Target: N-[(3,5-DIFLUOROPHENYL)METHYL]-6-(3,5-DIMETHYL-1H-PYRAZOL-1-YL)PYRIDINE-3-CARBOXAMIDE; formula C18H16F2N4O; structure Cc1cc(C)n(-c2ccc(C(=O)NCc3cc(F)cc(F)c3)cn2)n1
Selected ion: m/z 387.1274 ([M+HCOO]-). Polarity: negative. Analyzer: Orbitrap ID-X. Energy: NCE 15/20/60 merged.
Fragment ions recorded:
peaks = [(44.9977,0.03),(95.0608,0.34,"C5H7N2-"),(113.0202,0.05,"C6H3F2-"),(168.0258,0.05),(172.0872,0.19,"C10H10N3-"),(341.1218,1.00,"C18H15F2N4O-")]
